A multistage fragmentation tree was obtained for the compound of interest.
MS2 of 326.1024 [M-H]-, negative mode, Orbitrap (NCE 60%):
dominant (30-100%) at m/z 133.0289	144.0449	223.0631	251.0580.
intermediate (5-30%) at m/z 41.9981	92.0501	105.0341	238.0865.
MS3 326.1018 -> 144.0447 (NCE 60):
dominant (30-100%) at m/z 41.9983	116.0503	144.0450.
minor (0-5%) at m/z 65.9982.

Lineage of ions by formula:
C18H16NO5- -(C9H10O4)-> C9H6NO-
1. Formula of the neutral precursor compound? C18H17NO5
2. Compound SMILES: C(=O)(C=Cc1ccc(OC)c(OC)c1)Nc1ccccc1C(=O)O
3. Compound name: tranilast
